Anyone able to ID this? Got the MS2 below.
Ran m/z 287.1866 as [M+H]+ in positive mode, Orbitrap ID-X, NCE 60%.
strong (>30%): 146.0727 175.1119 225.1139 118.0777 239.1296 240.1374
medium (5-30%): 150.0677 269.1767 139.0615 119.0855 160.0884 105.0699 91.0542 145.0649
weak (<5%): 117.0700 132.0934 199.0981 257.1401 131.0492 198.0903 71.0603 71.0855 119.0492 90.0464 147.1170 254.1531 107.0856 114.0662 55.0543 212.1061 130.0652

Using [M+H]+, the arithmetic 287.1866 - 1.0073 gives 286.1793 Da for M.
Mass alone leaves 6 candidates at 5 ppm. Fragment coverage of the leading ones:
C16H22N4O -0.1 ppm, 74%
C8H24ClFN8 -1.1 ppm, 3%
C16H30S2 +1.5 ppm, 1%
C13H23FN4O2 -4.1 ppm, 48%
C11H22F4N4 +4.4 ppm, 44%
Note: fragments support C16H22N4O best. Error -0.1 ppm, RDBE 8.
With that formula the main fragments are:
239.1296 C14H15N4+, loss of C2H8O
225.1139 C13H13N4+, loss of C3H10O
175.1119 C12H15O+, loss of C4H8N4
146.0727 C10H10O+, loss of C6H13N4
118.0777 C9H10+, loss of C7H13N4O
Assign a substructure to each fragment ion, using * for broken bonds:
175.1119 *C(=O)c1ccc(C(C)(C)CC)cc1
146.0727 *C(=O)c1ccc(C(*)(C)C)cc1
118.0777 *c1ccc(C(*)(C)C)cc1
Candidate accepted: CCC(C)(C)c1ccc(C(=O)Nc2nc(C)n(C)n2)cc1, C16H22N4O.
